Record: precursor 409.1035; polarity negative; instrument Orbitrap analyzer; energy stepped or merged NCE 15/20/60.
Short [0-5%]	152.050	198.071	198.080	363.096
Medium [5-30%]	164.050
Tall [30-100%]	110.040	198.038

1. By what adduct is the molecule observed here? [M+HCOO]-
2. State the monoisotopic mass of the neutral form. 364.1057
3. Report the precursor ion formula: C19H19F2N2O4S-
4. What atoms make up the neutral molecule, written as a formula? C18H18F2N2O2S
5. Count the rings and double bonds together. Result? 10
6. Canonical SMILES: O=C(CCSCCC(=O)Nc1cccc(F)c1)Nc1cccc(F)c1
7. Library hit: 3-{[3-(3-fluoroanilino)-3-oxopropyl]sulfanyl}-N-(3-fluorophenyl)propanamide
